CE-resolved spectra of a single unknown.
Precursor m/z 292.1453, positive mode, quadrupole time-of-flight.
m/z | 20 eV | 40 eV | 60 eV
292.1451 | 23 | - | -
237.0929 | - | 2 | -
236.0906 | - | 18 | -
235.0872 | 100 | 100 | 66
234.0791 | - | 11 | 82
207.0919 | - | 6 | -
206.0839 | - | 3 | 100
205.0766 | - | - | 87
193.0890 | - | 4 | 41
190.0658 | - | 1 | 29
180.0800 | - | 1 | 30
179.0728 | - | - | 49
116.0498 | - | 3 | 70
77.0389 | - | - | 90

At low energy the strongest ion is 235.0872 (C15H11N2O+), but at high energy 206.0839 (C14H10N2+) outgrows it.
Give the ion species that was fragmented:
[M+H]+
Molecular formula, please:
C18H17N3O
Candidate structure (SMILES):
N#Cc1ccccc1CNc1ccccc1C(=O)NC1CC1
